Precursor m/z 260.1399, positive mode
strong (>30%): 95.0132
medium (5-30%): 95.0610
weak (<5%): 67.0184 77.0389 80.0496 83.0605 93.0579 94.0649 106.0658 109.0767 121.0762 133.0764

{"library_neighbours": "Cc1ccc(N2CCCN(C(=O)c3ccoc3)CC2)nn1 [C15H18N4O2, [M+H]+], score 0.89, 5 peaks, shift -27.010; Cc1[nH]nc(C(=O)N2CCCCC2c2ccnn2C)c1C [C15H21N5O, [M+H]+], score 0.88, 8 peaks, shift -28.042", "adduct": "[M+H]+", "candidate_formulas": "C7H17N9S (-0.5 ppm), C6H19ClFN7O (+1.0 ppm), C14H17N3O2 (+2.1 ppm); 12 CHNOPSFCl formulas within 10 ppm", "formula": "C14H17N3O2", "rdbe": "8", "smiles": "Cc1cc(C2CCCN(C(=O)c3ccco3)C2)n[nH]1", "instrument": "Bruker timsTOF Pro 2", "collision_energy": "60 eV", "ccs": "157.7"}
